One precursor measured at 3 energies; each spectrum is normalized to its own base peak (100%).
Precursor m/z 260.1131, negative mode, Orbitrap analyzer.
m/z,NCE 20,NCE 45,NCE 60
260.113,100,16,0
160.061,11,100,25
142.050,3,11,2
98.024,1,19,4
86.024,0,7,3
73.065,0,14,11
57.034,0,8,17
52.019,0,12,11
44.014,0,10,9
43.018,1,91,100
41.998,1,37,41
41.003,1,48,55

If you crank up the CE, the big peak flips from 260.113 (C11H18NO6-) to 43.018 (C2H3O-).
Adduct: [M-H]-
Fragments: 160.061 C6H10NO4-, 142.050 C6H8NO3-, 98.024 C4H4NO2-, 73.065 C4H9O-, 57.034 C3H5O-, 52.019 C3H2N-, 44.014 CH2NO-, 43.018 C2H3O-
Formula: C11H19NO6
Name: (2R,6S)-4-(tert-butoxycarbonyl)-6-(hydroxymethyl)morpholine-2-carboxylic acid
Smiles: OC(=O)C1CN(C(=O)OC(C)(C)C)CC(CO)O1
